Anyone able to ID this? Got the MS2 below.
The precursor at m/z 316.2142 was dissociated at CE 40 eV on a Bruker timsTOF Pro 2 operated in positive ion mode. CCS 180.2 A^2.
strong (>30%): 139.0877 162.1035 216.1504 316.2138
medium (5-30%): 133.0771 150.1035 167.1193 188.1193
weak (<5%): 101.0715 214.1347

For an [M+H]+ ion, the uncharged species has mass 316.2142 - 1.0073 = 315.2069 Da.
Neutral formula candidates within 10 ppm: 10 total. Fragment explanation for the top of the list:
C14H26FN5O2 -0.4 ppm, 100%
C15H30N3O2P -2.0 ppm, 100%
C9H27ClFN9 +2.3 ppm, 43%
C16H30ClN3O -2.6 ppm, 66%
C17H25N5O +3.2 ppm, 100%
Fragment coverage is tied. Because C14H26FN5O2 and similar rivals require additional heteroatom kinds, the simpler C17H25N5O is chosen (+3.2 ppm; RDBE 8).
Sub-formulas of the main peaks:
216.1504 C13H18N3+, loss of C4H8N2O
188.1193 C11H14N3+, loss of C6H12N2O
167.1193 C9H15N2O+, loss of C8H11N3
162.1035 C9H12N3+, loss of C8H14N2O
150.1035 C8H12N3+, loss of C9H14N2O
139.0877 C7H11N2O+, loss of C10H15N3
133.0771 C8H9N2+, loss of C9H17N3O
Structural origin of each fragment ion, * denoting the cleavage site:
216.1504 *C1CCN(c2cc(C)nc(C3CC3)n2)CC1
167.1193 *CCC(CC*)N1CCCNC1=O
150.1035 *N(*)c1cc(C)nc(C2CC2)n1
133.0771 *c1cc(C)nc(C2CC2)n1
The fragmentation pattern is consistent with Cc1cc(N2CCC(N3CCCNC3=O)CC2)nc(C2CC2)n1, formula C17H25N5O.
